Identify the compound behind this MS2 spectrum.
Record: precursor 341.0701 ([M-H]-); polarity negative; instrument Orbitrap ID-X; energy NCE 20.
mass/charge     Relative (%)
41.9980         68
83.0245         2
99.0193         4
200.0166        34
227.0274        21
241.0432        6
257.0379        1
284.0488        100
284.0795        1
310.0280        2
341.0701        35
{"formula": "C16H14N4O3S", "name": "N-(methylcarbamoyl)-2-(4-oxo-6-phenylthieno[2,3-d]pyrimidin-3-yl)acetamide", "smiles": "CNC(=O)NC(=O)Cn1cnc2sc(-c3ccccc3)cc2c1=O"}
